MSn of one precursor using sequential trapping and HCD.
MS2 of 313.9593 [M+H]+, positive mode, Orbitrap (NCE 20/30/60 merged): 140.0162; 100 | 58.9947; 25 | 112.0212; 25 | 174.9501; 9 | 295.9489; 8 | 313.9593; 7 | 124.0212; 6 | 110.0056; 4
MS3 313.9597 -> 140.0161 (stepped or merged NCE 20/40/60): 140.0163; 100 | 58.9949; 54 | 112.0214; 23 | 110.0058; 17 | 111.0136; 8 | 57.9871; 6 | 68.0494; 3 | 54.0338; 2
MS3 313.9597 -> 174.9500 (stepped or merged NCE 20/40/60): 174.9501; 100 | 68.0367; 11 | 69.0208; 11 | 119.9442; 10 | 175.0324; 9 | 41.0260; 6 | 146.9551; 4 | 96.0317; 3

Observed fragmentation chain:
C10H9BrN3O2S+ -(C4H3BrN2O)-> C6H6NOS+
C10H9BrN3O2S+ -(C6H5NOS)-> C4H4BrN2O+
formula	C10H8BrN3O2S
smiles	Brc1cnc(OC2(c3nccs3)COC2)nc1
